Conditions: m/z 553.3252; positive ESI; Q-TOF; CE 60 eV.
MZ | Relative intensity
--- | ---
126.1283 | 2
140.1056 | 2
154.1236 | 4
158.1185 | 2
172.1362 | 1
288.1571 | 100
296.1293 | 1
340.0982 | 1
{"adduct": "[2M+Na]+", "formula": "C15H23NO3", "fragments": "288.1571 C15H23NNaO3+, 154.1236 C9H16NO+", "groups": "carboxylic acid; amide; piperidine", "smiles": "CC(C)(C(=O)O)C1CCCN(C(=O)C2CC=CC2)C1"}
